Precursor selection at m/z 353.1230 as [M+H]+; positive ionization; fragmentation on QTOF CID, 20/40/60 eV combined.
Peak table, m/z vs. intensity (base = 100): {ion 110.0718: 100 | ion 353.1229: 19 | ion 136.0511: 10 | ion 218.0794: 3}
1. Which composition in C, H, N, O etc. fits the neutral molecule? C16H15F3N4O2
2. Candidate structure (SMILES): c1cnnc(C)c1NC(=O)NC1(c2cccc(OC(F)(F)F)c2)CC1
